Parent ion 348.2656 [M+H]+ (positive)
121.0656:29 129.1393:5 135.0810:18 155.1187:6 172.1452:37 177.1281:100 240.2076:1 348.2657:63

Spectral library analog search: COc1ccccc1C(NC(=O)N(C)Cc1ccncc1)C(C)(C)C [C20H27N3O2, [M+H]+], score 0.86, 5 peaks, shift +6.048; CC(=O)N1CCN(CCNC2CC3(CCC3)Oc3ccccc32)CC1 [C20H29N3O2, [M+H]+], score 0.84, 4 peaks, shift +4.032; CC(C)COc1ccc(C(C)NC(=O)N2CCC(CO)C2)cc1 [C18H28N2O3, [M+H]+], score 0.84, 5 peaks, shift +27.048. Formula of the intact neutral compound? C20H33N3O2. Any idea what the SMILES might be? COc1ccccc1C(NC(=O)N1CCC(CN(C)C)C1)C(C)(C)C. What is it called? 3-[(dimethylamino)methyl]-N-[1-(2-methoxyphenyl)-2,2-dimethylpropyl]pyrrolidine-1-carboxamide. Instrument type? Bruker timsTOF Pro 2. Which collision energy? 20 eV. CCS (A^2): 182.3.
